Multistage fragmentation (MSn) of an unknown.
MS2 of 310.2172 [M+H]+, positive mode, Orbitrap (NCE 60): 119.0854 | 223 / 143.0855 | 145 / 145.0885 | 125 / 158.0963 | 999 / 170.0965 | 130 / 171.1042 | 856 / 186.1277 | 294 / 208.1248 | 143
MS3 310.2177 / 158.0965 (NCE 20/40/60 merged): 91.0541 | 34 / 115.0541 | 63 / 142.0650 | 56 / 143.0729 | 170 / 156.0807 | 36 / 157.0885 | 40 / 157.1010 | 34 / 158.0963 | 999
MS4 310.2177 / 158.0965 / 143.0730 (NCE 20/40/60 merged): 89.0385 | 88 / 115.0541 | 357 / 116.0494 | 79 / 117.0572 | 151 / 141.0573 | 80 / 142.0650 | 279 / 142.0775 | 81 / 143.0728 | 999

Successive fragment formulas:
C21H28NO+, minus C10H16O gives C11H12N+, minus CH3 gives C10H9N+
Question: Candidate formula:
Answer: C21H27NO
Question: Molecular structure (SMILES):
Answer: N1CCCC1C(O)(c1cc(C)cc(C)c1)c1cc(C)cc(C)c1
